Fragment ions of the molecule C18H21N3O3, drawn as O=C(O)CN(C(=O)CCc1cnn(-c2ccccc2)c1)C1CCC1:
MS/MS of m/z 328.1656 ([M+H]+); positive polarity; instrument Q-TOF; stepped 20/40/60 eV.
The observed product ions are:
abundant, over 30%: 157.077 [C10H9N2+], 328.166 [C18H22N3O3+], 199.087 [C12H11N2O+]. less abundant, 5 to 30%: 217.098 [C12H13N2O2+], 128.051 [C9H6N+], 88.040 [C3H6NO2+]. low abundance, up to 5%: 77.040 [C6H5+], 104.051 [C7H6N+], 117.059 [C8H7N+], 171.092 [C11H11N2+], 142.054 [C9H6N2+], 156.069 [C10H8N2+], 103.055, 145.077 [C9H9N2+], 140.050 [C10H6N+].
